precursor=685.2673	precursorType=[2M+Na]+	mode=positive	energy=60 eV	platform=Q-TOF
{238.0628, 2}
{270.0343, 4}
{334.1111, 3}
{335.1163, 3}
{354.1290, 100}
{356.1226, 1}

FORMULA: C14H25N3O2S2
PRECURSOR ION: C28H50N6NaO4S4+
SMILES: C1(C(C)(C)C)CSCCN1S(=O)(=O)c1cn(C(C)C)cn1
